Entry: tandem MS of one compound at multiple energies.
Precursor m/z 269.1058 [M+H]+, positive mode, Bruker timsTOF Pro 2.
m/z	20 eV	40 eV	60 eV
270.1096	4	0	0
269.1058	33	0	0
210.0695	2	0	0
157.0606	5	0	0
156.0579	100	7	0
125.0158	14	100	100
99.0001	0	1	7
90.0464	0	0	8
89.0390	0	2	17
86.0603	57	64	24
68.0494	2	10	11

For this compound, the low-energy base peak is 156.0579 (C8H11ClN+) and the high-energy base peak is 125.0158 (C7H6Cl+).
{"formula": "C13H17ClN2O2", "smiles": "CN(Cc1ccccc1Cl)C(=O)C1CC(O)CN1"}
